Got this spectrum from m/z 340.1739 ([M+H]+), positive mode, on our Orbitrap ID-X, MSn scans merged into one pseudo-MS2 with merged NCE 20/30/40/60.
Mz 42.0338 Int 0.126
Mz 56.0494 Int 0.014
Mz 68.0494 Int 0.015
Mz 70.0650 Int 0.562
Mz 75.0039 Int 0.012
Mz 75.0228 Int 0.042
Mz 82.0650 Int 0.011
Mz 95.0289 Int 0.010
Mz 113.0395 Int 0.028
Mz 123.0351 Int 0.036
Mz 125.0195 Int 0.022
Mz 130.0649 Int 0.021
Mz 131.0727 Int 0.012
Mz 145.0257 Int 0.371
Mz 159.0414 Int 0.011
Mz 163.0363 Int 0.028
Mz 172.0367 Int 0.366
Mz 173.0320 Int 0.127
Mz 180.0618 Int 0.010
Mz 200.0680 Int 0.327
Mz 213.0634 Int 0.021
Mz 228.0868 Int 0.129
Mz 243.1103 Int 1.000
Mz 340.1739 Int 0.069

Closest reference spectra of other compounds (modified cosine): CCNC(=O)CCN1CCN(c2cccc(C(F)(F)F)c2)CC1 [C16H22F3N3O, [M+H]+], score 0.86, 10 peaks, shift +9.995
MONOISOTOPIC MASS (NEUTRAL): 339.1671
Formula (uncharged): C16H20F3N5
Label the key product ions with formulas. 243.1103 C12H14F3N2+; 145.0257 C7H4F3+; 70.0650 C4H8N+
Substructures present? tertiary amine; aniline nitrogen; benzene ring; piperazine; trifluoromethyl
Assigned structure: Cc1nnc(CN2CCN(c3cccc(C(F)(F)F)c3)CC2)n1C
